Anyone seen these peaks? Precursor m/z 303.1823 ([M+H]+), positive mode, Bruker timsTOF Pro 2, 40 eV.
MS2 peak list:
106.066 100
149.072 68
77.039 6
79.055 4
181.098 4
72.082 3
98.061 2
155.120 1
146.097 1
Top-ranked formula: C16H22N4O2. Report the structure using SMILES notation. N1(C2CC2)CC(CNC(=O)NCc2cnccc2C)CC1=O. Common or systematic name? 3-[(1-cyclopropyl-5-oxopyrrolidin-3-yl)methyl]-1-[(4-methylpyridin-3-yl)methyl]urea.
